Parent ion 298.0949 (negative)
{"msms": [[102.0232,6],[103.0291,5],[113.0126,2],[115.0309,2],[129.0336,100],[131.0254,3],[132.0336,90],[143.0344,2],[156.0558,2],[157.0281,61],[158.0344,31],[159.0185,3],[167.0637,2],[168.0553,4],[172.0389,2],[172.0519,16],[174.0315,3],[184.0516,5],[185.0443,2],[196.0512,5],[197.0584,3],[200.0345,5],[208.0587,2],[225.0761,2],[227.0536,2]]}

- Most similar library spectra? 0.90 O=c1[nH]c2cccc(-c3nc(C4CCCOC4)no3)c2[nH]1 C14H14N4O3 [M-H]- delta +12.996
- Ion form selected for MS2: [M-H]-
- Formula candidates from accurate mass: C13H21Cl2F2N (+0.9 ppm), C14H13N5O3 (+1.1 ppm), C7H19ClN7O2P (-1.5 ppm); 31 CHNOPSFCl formulas within 10 ppm
- What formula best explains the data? C14H13N5O3
- Ion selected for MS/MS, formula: C14H12N5O3-
- Interpreted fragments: 131.0254 C7H3N2O-; 103.0291 C6H3N2-; 102.0232 C6H2N2-
- Tentative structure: O=C1CCC(c2noc(-c3cccc4[nH]c(=O)[nH]c34)n2)CN1
- Which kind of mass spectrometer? Bruker timsTOF Pro 2
- Collision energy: 60 eV
- Collision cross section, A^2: 174.4
